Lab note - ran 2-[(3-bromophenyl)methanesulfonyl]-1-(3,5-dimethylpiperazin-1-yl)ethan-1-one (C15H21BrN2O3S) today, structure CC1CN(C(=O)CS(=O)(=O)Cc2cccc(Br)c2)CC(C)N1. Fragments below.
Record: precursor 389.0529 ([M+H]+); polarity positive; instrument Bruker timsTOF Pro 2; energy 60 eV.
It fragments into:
mz: 84.0813 89.0388 90.0469 168.9653
Relative: 0.02 0.12 0.24 1.00
assignment: [C5H10N+] [C7H5+] [C7H6+] [C7H6Br+]
